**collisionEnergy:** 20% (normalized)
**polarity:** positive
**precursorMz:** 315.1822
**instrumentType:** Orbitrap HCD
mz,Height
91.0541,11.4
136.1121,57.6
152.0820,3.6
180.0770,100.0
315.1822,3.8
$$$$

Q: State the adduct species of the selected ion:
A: [M+H]+
Q: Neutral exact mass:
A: 314.1743
Q: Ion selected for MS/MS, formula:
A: C17H23N4O2+
Q: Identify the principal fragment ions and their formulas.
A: 180.0770 C8H10N3O2+, 152.0820 C7H10N3O+, 136.1121 C9H14N+, 91.0541 C7H7+
Q: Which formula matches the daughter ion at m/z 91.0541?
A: C7H7+
Q: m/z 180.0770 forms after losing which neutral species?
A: C9H13N
Q: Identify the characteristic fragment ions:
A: 91.0541 = benzyl/tropylium
Q: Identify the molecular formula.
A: C17H22N4O2
Q: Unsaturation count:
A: 9
Q: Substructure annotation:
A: amide, benzene ring, pyrimidine
Q: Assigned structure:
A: CCc1cc(=O)n(CC(=O)N(CC)Cc2ccccc2)c(N)n1
